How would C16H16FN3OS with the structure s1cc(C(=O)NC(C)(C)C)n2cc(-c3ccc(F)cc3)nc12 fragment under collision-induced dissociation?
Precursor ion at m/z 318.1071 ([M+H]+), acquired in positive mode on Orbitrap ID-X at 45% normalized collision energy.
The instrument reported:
262.044 100
219.039 15
217.023 6
245.018 5
318.107 5
263.028 2
